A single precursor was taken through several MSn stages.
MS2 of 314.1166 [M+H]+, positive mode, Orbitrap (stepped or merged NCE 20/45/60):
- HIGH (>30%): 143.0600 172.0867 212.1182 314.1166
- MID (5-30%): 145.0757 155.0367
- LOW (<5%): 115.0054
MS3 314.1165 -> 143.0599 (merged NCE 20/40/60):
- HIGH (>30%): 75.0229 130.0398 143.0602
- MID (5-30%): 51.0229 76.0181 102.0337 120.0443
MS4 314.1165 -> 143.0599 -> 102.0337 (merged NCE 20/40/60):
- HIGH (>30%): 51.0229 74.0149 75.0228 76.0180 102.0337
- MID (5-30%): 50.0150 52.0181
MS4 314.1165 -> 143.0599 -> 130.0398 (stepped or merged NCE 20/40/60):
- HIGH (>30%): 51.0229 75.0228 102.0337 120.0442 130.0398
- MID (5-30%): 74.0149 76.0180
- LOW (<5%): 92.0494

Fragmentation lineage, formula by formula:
C16H17ClN5+ -(C7H10ClN3)-> C9H7N2+ -(C2H3N)-> C7H4N+
FORMULA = C16H16ClN5
SMILES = Cc1nc2ccccc2nc1N1CC(Cn2cc(Cl)cn2)C1
